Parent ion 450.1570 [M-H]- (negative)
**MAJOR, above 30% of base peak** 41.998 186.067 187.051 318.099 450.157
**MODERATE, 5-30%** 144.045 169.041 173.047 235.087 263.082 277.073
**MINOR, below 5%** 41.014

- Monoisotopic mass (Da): 451.1644
- what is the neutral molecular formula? C26H21N5O3
- Fragment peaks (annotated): 318.099 C17H12N5O2-, 277.073 C15H9N4O2-, 263.082 C16H11N2O2-, 187.051 C10H7N2O2-, 186.067 C10H8N3O-, 169.041 C10H5N2O-, 41.998 CNO-
- Signature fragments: 41.998 = cyanate
- How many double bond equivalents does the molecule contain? 19
- In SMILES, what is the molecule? O=C(CCc1ccccc1)Nc1cc(-c2ccco2)nn1-c1nc(=O)cc(-c2ccccc2)[nH]1
- MS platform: Orbitrap ID-X, MSn scans merged into one pseudo-MS2
- CE: NCE 20/40/45/60 merged
